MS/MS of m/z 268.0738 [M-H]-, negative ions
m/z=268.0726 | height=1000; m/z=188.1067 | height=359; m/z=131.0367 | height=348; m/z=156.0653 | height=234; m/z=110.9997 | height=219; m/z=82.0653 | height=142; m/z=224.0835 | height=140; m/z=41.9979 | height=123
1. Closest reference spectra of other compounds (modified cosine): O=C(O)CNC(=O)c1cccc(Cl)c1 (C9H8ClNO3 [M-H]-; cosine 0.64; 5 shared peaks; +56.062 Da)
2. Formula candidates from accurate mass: C8H17Cl2N5O (+0.2 ppm), C12H16NO4P (-2.3 ppm), C13H16ClNO3 (-3.0 ppm); 11 CHNOPSFCl formulas within 5 ppm
3. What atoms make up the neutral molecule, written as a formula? C13H16ClNO3
4. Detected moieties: carboxylic acid, amide, benzene ring, aryl chloride
5. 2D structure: CC(C)CC(NC(=O)c1ccccc1Cl)C(=O)O
6. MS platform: Orbitrap ID-X
7. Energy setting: NCE 30%
